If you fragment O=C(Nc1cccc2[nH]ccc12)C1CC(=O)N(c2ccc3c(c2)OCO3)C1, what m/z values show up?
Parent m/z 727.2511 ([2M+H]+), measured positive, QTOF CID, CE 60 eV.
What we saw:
        Product m/z  Relative intensity                 ion
            118.089                   8
            133.077                   6             C8H9N2+
            150.057                 100            C8H8NO2+
            151.055                   8
            215.082                  55
            266.129                   8
CCS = 257.8
